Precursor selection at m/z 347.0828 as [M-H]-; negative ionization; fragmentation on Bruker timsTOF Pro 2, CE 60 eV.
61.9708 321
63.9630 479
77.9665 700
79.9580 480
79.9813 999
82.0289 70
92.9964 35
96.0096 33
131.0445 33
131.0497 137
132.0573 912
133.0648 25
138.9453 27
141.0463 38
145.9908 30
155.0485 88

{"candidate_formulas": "C13H21N2O5PS (-2.3 ppm), C15H16N4O4S (+2.4 ppm), C18H13ClN6 (+3.0 ppm), C11H9F5N8 (+8.7 ppm), C12H18ClFN6OS (-9.9 ppm); 107 CHNOPSFCl formulas within 10 ppm", "formula": "C15H16N4O4S", "fragments": "132.0573 C7H6N3-, 79.9813 H2NO2S-, 77.9665 NO2S-", "name": "N-(1-propyl-1H-1,3-benzodiazol-2-yl)-5-sulfamoylfuran-2-carboxamide", "smiles": "C(CC)n1c(NC(=O)c2ccc(S(N)(=O)=O)o2)nc2ccccc21"}
